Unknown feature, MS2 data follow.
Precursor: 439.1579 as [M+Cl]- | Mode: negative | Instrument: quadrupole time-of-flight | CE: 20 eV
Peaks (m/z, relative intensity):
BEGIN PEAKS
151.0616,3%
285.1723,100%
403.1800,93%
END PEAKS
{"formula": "C20H28N4O3S", "smiles": "Cc1cccc(C(C)(C)NCC(=O)Nc2cc(C)nn2C2CCS(=O)(=O)C2)c1"}
